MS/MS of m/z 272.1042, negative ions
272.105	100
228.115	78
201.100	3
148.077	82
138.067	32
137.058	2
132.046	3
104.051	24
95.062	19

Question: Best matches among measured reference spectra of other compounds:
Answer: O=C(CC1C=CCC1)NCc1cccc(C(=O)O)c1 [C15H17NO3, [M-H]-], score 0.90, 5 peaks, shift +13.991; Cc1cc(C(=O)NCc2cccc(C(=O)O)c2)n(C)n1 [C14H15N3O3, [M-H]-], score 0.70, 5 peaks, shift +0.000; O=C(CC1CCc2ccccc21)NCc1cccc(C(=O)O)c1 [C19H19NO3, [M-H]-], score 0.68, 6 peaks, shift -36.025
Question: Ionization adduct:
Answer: [M-H]-
Question: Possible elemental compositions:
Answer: C14H15N3O3 (+0.5 ppm), C12H20NO4P (-5.6 ppm), C14H15F4N (-9.5 ppm); 25 CHNOPSFCl formulas within 10 ppm
Question: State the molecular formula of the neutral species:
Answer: C14H15N3O3
Question: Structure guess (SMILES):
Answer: Cc1cnn(CC(=O)NCc2ccc(C(=O)O)cc2)c1
Question: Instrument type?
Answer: Bruker timsTOF Pro 2
Question: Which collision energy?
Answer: stepped 20/40/60 eV
Question: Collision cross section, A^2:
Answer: 168.8
